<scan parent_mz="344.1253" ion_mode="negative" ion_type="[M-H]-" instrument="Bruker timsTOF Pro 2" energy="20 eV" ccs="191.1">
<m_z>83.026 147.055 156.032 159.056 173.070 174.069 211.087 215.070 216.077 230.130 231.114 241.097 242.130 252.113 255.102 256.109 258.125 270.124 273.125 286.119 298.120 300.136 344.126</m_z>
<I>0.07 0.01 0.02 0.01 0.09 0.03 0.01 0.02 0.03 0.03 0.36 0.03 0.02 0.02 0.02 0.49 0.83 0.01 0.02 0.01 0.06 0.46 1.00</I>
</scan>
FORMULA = C17H19N3O5
NEUTRAL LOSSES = CO2 (carbon dioxide) to 300.136
RDBE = 10
SMILES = Cc1nc(-c2cccc(C(=O)N(CC(=O)O)C3CCOCC3)c2)no1
